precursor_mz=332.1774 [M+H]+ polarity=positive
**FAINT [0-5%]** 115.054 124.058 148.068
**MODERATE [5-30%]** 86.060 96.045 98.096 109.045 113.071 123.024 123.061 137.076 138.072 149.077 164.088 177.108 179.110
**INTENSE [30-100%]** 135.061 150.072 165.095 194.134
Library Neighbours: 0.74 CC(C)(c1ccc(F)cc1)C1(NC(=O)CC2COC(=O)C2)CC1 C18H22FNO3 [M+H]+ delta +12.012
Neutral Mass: 331.1696
Formula: C18H22FN3O2
Fragments: 194.134 C12H17FN+; 177.108 C12H14F+; 165.095 C10H12FN+; 164.088 C10H11FN+; 149.077 C10H10F+; 135.061 C9H8F+; 109.045 C7H6F+; 96.045 C5H6NO+
Smiles: Cc1noc(C)c1NC(=O)NC1(C(C)(C)c2ccc(F)cc2)CC1
Instrument: Bruker timsTOF Pro 2
Collision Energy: 40 eV
Ccs: 174.5
